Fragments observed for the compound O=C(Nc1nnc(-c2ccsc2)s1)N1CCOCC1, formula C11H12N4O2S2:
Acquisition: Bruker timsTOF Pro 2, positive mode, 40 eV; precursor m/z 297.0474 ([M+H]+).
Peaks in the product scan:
70.029 3 C3H4NO+
108.999 5
110.006 16
114.055 7 C5H8NO2+
123.002 3
141.978 4
150.997 4
166.974 5 C6H3N2S2+
209.980 100 C7H4N3OS2+
Collision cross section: 165.0
